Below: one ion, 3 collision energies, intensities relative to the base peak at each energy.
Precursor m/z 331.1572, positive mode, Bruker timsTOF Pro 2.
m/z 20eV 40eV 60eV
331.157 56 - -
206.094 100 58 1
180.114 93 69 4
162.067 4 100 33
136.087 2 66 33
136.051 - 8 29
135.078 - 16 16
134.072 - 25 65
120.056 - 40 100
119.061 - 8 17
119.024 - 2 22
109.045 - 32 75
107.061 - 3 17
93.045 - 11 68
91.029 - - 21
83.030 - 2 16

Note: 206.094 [C10H12N3O2+] is the top peak at low CE, replaced by 120.056 [C6H6N3+] once the energy is high.
The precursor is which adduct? [M+H]+. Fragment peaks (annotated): 206.094 C10H12N3O2+; 136.087 C7H10N3+; 136.051 C6H6N3O+; 120.056 C6H6N3+; 119.061 C7H7N2+; 119.024 C6H3N2O+; 109.045 C7H6F+; 107.061 C6H7N2+. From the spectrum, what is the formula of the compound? C17H19FN4O2. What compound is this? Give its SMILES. O=C(NCc1cccc(F)c1)Nc1cccnc1N1CCOCC1. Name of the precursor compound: 3-[(3-fluorophenyl)methyl]-1-[2-(morpholin-4-yl)pyridin-3-yl]urea.
